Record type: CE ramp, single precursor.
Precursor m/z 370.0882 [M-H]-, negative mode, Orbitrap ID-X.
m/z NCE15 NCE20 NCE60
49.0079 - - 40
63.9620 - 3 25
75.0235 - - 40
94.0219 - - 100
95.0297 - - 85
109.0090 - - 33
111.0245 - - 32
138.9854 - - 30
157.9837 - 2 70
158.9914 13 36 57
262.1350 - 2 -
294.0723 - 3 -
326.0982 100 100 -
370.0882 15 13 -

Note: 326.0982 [C14H17FN3O3S-] is the top peak at low CE, replaced by 94.0219 [C6H3F-] once the energy is high.
1. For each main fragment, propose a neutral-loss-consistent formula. 326.0982 C14H17FN3O3S-, 138.9854 C6H3O2S-, 109.0090 C6H2FO-, 95.0297 C6H4F-, 94.0219 C6H3F-, 75.0235 C6H3-, 63.9620 O2S-
2. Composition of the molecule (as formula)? C15H18FN3O5S
3. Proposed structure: COCCn1nc(C)c(NS(=O)(=O)c2ccc(C(=O)O)c(F)c2)c1C
